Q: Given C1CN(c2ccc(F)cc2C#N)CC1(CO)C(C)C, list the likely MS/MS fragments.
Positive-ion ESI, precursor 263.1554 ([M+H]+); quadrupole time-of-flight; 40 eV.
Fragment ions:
big peaks (>30%) at m/z 147.0360 [C8H4FN2+] 149.0518 [C8H6FN2+] 163.0672 [C9H8FN2+] 174.0708 [C11H9FN+] 175.0686 [C10H8FN2+] 186.0716 [C12H9FN+] 187.0689 [C11H8FN2+] 203.0984 [C12H12FN2+].
